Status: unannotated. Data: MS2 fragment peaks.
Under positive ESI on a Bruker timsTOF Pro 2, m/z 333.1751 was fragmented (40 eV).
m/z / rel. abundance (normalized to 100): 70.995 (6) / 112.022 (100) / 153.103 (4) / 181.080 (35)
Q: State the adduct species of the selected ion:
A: [M+H]+
Q: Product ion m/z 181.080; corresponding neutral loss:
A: C8H12N2O
Q: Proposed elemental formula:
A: C17H24N4OS
Q: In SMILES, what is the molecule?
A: Cc1nc(CN2CCC(Oc3ccnc(CN(C)C)c3)C2)cs1
Q: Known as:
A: dimethyl({[4-({1-[(2-methyl-1,3-thiazol-4-yl)methyl]pyrrolidin-3-yl}oxy)pyridin-2-yl]methyl})amine
